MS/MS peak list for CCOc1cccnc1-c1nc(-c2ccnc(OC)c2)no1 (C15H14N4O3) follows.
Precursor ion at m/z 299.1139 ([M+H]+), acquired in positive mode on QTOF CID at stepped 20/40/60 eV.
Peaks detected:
- LARGE, >30%: 151.0510	299.1147
- MEDIUM, 5-30%: 119.0244	135.0559	242.0805	270.0754	271.0820
- SMALL, <5%: 94.0291	103.0294	108.0321	122.0608	136.0271
CCS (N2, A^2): 171.7
